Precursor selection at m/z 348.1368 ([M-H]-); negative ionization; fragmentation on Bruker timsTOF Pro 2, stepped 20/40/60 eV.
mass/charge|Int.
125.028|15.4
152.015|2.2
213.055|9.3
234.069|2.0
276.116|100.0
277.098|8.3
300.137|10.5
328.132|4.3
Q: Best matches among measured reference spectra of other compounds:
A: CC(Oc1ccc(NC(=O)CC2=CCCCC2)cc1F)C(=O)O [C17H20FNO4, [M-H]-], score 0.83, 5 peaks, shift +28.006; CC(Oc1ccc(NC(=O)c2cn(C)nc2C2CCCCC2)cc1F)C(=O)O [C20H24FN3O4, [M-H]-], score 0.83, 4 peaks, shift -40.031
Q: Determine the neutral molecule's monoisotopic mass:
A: 349.1438
Q: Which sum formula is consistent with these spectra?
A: C17H20FN3O4
Q: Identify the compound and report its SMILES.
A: O(c1ccc(NC(=O)c2cn(C(C)C)nc2C)cc1F)C(C)C(=O)O
Q: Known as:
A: 2-{2-fluoro-4-[3-methyl-1-(propan-2-yl)-1H-pyrazole-4-amido]phenoxy}propanoic acid
